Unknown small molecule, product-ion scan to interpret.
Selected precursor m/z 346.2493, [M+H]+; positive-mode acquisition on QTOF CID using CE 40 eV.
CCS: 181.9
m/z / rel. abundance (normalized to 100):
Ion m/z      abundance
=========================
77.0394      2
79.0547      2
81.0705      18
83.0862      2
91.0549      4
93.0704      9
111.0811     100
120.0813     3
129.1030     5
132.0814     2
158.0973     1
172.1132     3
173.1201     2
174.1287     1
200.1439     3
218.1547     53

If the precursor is [M+H]+, then M = 346.2493 - 1.0073 = 345.2420 Da.
At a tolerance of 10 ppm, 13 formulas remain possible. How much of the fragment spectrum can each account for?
C20H31N3O2 +1.1 ppm, 100%
C17H32FN3O3 -2.2 ppm, 65%
C13H28FN9O +5.6 ppm, 96%
C17H35N3O2S -8.6 ppm, 65%
Preferred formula C20H31N3O2 -- +1.1 ppm, RDBE 7, strongest fragment support.
Fragment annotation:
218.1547 C14H20NO+, loss of C6H12N2O
200.1439 C14H18N+, loss of C6H14N2O2
172.1132 C12H14N+, loss of C8H18N2O2
129.1030 C6H13N2O+, loss of C14H19NO
111.0811 C7H11O+, loss of C13H21N3O
93.0704 C7H9+, loss of C13H23N3O2
91.0549 C7H7+, loss of C13H25N3O2; benzyl/tropylium
81.0705 C6H9+, loss of C14H23N3O2
The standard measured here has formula C20H31N3O2 and structure CC1(CNc2ccccc2CN2CCCC(C(N)=O)C2)CCOCC1.
Isomeric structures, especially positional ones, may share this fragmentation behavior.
